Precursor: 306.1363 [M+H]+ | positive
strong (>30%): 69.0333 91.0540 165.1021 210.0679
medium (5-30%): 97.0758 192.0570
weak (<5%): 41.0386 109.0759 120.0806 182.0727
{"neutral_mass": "305.1295", "formula": "C16H20ClN3O", "precursor_ion": "C16H21ClN3O+", "fragments": "210.0679 C11H13ClNO+, 165.1021 C9H13N2O+, 91.0540 C7H7+", "smiles": "Cc1cc(C)n(CC(C)C(=O)Nc2cc(Cl)ccc2C)n1", "instrument": "Orbitrap ID-X", "collision_energy": "NCE 30%"}
